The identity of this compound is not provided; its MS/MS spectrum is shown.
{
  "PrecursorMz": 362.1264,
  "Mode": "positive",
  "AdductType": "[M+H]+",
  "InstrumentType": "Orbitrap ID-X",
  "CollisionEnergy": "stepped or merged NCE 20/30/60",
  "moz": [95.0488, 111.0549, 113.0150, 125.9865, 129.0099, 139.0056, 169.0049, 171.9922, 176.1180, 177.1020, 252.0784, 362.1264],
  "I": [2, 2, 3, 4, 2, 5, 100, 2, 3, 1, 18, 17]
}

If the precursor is [M+H]+, then M = 362.1264 - 1.0073 = 361.1191 Da.
Exam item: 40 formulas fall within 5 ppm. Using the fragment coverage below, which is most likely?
C17H20N3O4P -0.1 ppm, 100%
C18H20ClN3O3 -0.5 ppm, 100%
C13H17F2N5O5 -1.8 ppm, 100%
C10H20N9O2PS -2.0 ppm, 100%
C11H20ClN9OS -2.4 ppm, 100%
Coverage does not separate C18H20ClN3O3 from C17H20N3O4P; the formula is C18H20ClN3O3 (-0.5 ppm, RDBE 10).
Product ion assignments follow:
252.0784 C13H15ClNO2+, loss of C5H6N2O
169.0049 C8H6ClO2+, loss of C10H15N3O
113.0150 C6H6Cl+, loss of C12H15N3O3
Cleavage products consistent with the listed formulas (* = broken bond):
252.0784 *CC1CCN(C(=O)c2cc(Cl)ccc2OC)C1
169.0049 *C(=O)c1cc(Cl)ccc1OC
113.0150 *c1ccc(Cl)cc1*
Compound: COc1ccc(Cl)cc1C(=O)N1CCC(COc2ccc(C)nn2)C1; Formula: C18H20ClN3O3
